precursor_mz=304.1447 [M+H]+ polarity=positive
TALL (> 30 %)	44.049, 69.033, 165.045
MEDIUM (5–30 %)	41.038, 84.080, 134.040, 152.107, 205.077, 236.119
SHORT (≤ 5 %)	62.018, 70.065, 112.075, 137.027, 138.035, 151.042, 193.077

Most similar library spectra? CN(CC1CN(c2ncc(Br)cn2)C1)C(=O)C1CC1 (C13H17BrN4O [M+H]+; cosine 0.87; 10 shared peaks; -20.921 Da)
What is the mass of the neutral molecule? 303.1383
Assigned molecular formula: C16H18FN3O2
Which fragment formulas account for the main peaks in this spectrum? 236.119 C12H15FN3O+, 205.077 C11H10FN2O+, 165.045 C8H6FN2O+, 152.107 C9H14NO+, 84.080 C5H10N+, 69.033 C4H5O+, 44.049 C2H6N+, 41.038 C3H5+
Q: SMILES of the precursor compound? CN(CC1CN(c2nc3ccc(F)cc3o2)C1)C(=O)C1CC1
MS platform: Orbitrap ID-X
Collision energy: 60% (normalized)
